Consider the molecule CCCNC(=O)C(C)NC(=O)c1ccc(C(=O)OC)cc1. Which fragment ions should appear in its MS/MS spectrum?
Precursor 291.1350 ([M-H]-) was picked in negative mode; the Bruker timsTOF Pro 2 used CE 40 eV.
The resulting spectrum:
204.0672 | 0.03 (C11H10NO3-)
173.0479 | 0.12 (C10H7NO2-)
155.0810 | 0.03 (C7H11N2O2-)
147.0449 | 0.03 (C9H7O2-)
140.0570 | 0.06 (C6H8N2O2-)
135.0456 | 1.00 (C8H7O2-)
120.0225 | 0.47 (C7H4O2-)
76.0320 | 0.15 (C6H4-)
